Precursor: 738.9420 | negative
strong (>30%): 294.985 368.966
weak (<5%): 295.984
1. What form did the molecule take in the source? [2M-H]-
2. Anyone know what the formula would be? C15H9Cl2FN2O2S
3. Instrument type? Bruker timsTOF Pro 2
4. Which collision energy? 20/40/60 eV combined
5. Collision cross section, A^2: 238.1
